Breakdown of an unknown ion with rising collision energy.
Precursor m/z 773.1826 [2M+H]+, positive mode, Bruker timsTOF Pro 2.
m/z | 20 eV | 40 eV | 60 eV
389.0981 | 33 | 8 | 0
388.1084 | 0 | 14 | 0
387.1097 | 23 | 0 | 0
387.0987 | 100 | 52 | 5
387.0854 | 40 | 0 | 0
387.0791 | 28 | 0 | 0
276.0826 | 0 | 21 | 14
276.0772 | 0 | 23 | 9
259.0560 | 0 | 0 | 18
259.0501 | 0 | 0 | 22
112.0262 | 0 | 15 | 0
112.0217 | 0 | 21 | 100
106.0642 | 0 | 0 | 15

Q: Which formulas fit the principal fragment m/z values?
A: 112.0217 C5H6NS+, 106.0642 C7H8N+
Q: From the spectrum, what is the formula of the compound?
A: C18H18N4O2S2
Q: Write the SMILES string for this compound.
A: CC(NC(=O)c1ccc(C(=O)NC(C)c2cncs2)cc1)c1cncs1
